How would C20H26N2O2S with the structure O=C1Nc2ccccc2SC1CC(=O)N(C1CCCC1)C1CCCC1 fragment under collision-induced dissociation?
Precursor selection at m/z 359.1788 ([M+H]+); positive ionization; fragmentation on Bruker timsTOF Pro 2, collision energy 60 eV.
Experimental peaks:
```
109.011: 4
136.023: 100
138.019: 5
150.038: 9
160.022: 7
164.017: 61
166.014: 4
188.017: 7
```
CCS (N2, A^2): 187.1
